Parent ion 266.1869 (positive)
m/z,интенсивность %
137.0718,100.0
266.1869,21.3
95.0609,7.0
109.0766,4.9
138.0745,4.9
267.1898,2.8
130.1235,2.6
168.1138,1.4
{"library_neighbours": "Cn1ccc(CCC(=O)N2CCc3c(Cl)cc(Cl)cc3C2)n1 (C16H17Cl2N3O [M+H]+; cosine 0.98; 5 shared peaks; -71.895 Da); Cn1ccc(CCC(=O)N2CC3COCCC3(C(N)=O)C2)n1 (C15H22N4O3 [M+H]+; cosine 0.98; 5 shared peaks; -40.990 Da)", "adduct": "[M+H]+", "neutral_mass": "265.1790", "candidate_formulas": "C7H23N9S (-0.3 ppm), C14H23N3O2 (+2.2 ppm), C9H24ClN7 (+5.5 ppm); 7 CHNOPSFCl formulas within 10 ppm", "formula": "C14H23N3O2", "precursor_ion": "C14H24N3O2+", "fragments": "137.0718 C7H9N2O+, 109.0766 C6H9N2+, 95.0609 C5H7N2+", "smiles": "CN(C(=O)CCc1ccn(C)n1)C1CCC(O)CC1", "name": "N-methyl-3-(1-methyl-1H-pyrazol-3-yl)-N-[(1r,4r)-4-hydroxycyclohexyl]propanamide", "instrument": "Bruker timsTOF Pro 2", "collision_energy": "20 eV", "ccs": "166.7"}
